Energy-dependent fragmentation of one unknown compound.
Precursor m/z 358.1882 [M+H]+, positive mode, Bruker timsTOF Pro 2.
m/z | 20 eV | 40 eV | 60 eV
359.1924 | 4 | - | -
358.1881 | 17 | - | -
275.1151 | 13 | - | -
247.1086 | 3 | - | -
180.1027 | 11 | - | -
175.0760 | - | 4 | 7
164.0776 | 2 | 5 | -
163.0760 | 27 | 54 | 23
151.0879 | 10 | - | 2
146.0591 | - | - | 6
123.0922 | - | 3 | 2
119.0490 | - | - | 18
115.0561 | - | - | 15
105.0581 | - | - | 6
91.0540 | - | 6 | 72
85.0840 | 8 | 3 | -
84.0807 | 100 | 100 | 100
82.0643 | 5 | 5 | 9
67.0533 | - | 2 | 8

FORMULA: C18H23N5O3
SMILES: O=C(NCCc1ccc2c(c1)OCCO2)c1cn(C2CCNCC2)nn1
